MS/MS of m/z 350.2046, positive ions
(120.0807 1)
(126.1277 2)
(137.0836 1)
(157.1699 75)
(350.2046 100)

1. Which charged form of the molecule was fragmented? [M+H]+
2. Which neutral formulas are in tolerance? C16H26F3N3O2 (-1.1 ppm), C13H27N5O6 (+3.4 ppm), C13H27F4N3O3 (-4.4 ppm); 14 CHNOPSFCl formulas within 5 ppm
3. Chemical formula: C16H26F3N3O2
4. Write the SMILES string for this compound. CN(CCC1CCCCN1C)C(=O)C1CCC(C(F)(F)F)NC1=O
5. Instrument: Orbitrap ID-X
6. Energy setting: NCE 20
